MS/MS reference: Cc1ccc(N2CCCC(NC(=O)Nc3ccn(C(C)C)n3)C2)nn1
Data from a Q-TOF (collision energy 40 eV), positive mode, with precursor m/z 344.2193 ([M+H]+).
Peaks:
major: m/z 110.036 [C4H4N3O+],176.119 [C10H14N3+],193.145 [C10H17N4+],219.125 [C11H15N4O+]
moderate: m/z 122.072 [C6H8N3+],148.088 [C8H10N3+],152.083 [C7H10N3O+]
minor: m/z 95.061 [C5H7N2+]
CCS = 183.5
